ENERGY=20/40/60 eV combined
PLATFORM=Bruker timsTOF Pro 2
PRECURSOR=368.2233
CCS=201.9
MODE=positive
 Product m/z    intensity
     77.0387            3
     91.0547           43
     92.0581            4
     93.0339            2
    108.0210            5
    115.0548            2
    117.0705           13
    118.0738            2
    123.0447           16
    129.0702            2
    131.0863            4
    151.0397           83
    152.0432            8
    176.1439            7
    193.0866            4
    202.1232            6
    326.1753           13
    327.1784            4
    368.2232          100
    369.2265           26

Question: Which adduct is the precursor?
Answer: [M+H]+
Question: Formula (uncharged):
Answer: C23H29NO3
Question: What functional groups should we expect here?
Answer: amide; methoxy; benzene ring; piperidine
Question: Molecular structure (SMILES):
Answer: COc1cc(C(=O)N2CCC(Cc3ccccc3)CC2)ccc1OC(C)C
